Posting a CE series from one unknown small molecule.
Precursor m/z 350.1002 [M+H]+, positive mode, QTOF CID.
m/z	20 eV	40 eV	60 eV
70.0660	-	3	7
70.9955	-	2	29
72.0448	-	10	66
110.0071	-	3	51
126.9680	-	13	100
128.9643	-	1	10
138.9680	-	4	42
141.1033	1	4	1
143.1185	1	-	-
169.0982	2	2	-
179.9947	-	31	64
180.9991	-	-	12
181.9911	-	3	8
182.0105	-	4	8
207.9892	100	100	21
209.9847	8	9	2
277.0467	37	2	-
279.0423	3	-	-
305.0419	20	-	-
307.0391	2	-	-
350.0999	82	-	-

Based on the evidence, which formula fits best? C16H19N3O2S2. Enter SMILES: n1c(-c2cccs2)sc(C(=O)N2CCCC2C(=O)N(C)C)c1C.
